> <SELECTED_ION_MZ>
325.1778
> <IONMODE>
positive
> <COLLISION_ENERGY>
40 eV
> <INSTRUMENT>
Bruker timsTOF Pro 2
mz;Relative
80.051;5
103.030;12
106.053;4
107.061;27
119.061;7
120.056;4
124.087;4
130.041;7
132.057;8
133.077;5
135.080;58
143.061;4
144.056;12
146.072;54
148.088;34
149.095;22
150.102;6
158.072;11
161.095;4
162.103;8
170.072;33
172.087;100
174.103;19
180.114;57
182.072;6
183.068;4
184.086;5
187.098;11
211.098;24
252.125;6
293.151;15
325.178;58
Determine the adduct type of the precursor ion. [M+H]+. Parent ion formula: C17H21N6O+. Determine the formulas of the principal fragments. 180.114 C9H14N3O+, 172.087 C10H10N3+, 170.072 C10H8N3+, 148.088 C8H10N3+, 146.072 C8H8N3+. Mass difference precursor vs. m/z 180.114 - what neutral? C8H7N3. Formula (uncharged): C17H20N6O. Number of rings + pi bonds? 11. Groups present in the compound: methoxy; aniline nitrogen; nitrile; pyridine; piperazine; pyrimidine. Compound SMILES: COCc1nc(C)cc(N2CCN(c3cccc(C#N)n3)CC2)n1.
